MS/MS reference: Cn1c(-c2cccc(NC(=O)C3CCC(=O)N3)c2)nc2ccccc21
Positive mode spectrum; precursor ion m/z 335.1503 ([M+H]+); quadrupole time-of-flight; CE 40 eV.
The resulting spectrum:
strong (>30%): 224.1188 [C14H14N3+] 335.1511 [C19H19N4O2+]
medium (5-30%): 84.0446 [C4H6NO+] 223.1104 234.1031 [C15H12N3+] 250.0976 [C15H12N3O+] 252.1140 [C15H14N3O+] 262.1336 [C17H16N3+] 290.1288 [C18H16N3O+] 306.1225 [C18H16N3O2+]
weak (<5%): 102.0554 307.1548 [C18H19N4O+]
Ion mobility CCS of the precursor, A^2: 180.2
